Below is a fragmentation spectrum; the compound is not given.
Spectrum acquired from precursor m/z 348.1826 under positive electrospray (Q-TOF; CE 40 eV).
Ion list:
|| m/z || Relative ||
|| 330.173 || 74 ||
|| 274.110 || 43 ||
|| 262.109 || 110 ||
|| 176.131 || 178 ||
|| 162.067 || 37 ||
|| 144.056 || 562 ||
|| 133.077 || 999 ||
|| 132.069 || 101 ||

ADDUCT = [M+H]+
FORMULA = C20H21N5O
SMILES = n1ccc(-n2cccn2)cc1C(=O)N1CC(C(C)C)Nc2ccccc21
